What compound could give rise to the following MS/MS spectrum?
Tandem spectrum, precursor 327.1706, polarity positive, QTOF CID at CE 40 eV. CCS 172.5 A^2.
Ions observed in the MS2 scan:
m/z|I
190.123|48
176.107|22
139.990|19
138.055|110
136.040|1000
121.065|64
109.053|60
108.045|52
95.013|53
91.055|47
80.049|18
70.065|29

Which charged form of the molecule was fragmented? [M+H]+
MONOISOTOPIC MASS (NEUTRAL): 326.1630
Which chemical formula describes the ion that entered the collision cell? C19H23N2O3+
Product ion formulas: 138.055 C7H8NO2+, 136.040 C7H6NO2+, 121.065 C8H9O+
Which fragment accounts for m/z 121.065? C8H9O+
Identify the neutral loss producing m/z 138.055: C12H15NO
Motif-indicating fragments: 91.055 = benzyl/tropylium, 70.065 = pyrrolinium (proline/pyrrolidine immonium)
Formula: C19H22N2O3
Index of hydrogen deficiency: 10
Substructures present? amide, methoxy, benzene ring, pyridine, pyrrolidine
Structure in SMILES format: COc1ccccc1CC1CCCN1C(=O)c1ccc(=O)n(C)c1
